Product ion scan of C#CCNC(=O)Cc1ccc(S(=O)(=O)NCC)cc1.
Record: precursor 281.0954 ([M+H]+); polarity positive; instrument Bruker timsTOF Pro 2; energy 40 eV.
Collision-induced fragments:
mz, rel_int (%)
79.980, 27
91.054, 48
106.065, 30
115.055, 27
116.053, 27
134.097, 100
143.073, 32
144.081, 26
